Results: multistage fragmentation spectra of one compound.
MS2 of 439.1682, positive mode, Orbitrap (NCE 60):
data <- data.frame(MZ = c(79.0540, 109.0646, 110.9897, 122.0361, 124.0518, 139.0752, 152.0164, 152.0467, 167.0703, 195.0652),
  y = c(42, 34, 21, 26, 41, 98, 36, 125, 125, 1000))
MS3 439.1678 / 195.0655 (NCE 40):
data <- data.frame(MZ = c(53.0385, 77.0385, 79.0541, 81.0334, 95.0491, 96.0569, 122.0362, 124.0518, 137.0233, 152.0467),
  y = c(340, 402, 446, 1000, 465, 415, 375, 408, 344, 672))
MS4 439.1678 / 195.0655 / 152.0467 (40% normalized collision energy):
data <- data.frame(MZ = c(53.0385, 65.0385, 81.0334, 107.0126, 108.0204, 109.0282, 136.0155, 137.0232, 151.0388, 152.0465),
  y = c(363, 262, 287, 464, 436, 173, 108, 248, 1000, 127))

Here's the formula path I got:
C24H27N2O4S+, minus C14H16N2S gives C10H11O4+, minus C2H3O gives C8H8O3+
1. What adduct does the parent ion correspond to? [M+H]+
2. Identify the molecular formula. C24H26N2O4S
3. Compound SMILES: COc1cc(C(=O)NCC(c2cccs2)N2CCc3ccccc32)cc(OC)c1OC
